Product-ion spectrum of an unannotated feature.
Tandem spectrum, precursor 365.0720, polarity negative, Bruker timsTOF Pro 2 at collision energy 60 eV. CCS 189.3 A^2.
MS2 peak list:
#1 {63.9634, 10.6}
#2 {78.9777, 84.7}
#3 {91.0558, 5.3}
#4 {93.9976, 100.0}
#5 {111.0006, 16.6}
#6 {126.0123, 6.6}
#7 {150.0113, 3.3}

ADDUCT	[M-H]-
NEUTRAL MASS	366.0805
PRECURSOR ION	C17H18ClN2O3S-
FRAGMENTS	126.0123 C6H5ClN-, 111.0006 C6H4Cl-, 93.9976 CH4NO2S-, 91.0558 C7H7-, 63.9634 O2S-
FORMULA	C17H19ClN2O3S
RDBE	9
GROUPS	amide, aniline nitrogen, sulfonamide, benzene ring, aryl chloride
SMILES	Cc1ccc(CNC(=O)CN(c2ccc(Cl)cc2)S(C)(=O)=O)cc1
